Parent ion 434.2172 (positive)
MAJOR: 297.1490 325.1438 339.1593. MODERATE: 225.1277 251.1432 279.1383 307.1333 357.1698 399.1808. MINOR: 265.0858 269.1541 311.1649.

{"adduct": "[M+NH4]+", "formula": "C23H28O7", "np_class": "Terpenoids; Diterpenoids; Abeoabietane diterpenoids", "smiles": "COC(=O)C1(C)C(=O)C=CC2(C)c3c(O)cc(C(C)C)cc3C(O)C(OC(C)=O)C12", "reported_from": "Leonurus sibiricus, Chaiturus marrubiastrum", "instrument": "Orbitrap ID-X", "collision_energy": "20% (normalized)"}
